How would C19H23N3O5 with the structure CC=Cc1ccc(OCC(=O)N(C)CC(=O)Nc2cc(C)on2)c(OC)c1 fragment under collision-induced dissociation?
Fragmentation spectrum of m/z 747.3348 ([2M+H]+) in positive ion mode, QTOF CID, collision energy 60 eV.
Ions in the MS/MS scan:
107.0490:5[C7H7O+] 112.0396:5[C5H6NO2+] 162.0676:8[C8H8N3O+] 163.0755:100[C10H11O2+] 177.0929:6[C11H13O2+]
